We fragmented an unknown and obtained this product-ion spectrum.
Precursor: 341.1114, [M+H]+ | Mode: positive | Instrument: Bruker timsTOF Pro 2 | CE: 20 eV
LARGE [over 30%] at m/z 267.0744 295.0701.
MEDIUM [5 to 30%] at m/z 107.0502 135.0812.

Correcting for [M+H]+, the parent compound comes out at 341.1114 - 1.0073 = 340.1041 Da.
Formula: C16H15F3N2O3, +1.9 ppm, RDBE 9 (one of 87 candidates at 10 ppm).
Here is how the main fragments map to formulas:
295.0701 C14H10F3N2O2+, loss of ethanol (C2H6O)
267.0744 C13H10F3N2O+, loss of C3H6O2 (methyl acetate or propionic acid)
Substructures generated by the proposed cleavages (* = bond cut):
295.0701 *C(C(=O)Nc1cc(C(F)(F)F)c[nH]c1=O)c1ccccc1
Thus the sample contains 2-ethoxy-N-[2-oxo-5-(trifluoromethyl)-1,2-dihydropyridin-3-yl]-2-phenylacetamide (C16H15F3N2O3), drawn as C(=O)(Nc1cc(C(F)(F)F)c[nH]c1=O)C(OCC)c1ccccc1.
